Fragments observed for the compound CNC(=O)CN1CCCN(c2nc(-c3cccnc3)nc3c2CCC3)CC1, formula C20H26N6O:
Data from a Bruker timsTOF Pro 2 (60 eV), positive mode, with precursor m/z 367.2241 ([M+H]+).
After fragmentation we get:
94.0650 92 <C6H8N+>
105.0452 88
121.0764 236 <C7H9N2+>
135.0922 89 <C8H11N2+>
169.0763 109 <C11H9N2+>
196.0878 999 <C12H10N3+>
198.1031 176 <C12H12N3+>
211.1027 180
212.1149 204
213.1149 113 <C12H13N4+>
224.1110 91
225.1141 863 <C13H13N4+>
237.1143 110 <C14H13N4+>
239.1303 477 <C14H15N4+>
253.1450 245 <C15H17N4+>
265.1446 374 <C16H17N4+>
Collision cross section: 184.3
